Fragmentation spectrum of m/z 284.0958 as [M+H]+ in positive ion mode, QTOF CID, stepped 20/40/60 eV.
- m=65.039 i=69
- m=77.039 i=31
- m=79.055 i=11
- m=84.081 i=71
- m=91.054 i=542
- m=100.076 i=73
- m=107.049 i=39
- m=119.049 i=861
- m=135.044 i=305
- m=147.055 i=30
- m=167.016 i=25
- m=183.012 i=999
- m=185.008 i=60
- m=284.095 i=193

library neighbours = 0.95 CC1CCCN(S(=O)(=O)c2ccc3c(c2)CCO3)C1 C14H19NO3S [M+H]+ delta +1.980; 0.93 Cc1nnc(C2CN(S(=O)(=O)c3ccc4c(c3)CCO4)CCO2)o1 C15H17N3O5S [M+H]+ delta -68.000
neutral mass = 283.0878
candidate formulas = C13H15ClFN3O (-0.9 ppm), C13H17NO4S (+2.5 ppm), C9H17NO9 (-6.4 ppm); 25 CHNOPSFCl formulas within 10 ppm
formula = C13H17NO4S
diagnostic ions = 91.054 = benzyl/tropylium; 77.039 = phenyl
smiles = CC1CN(S(=O)(=O)c2ccc3c(c2)CCO3)CCO1
name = 4-(2,3-dihydro-1-benzofuran-5-sulfonyl)-2-methylmorpholine
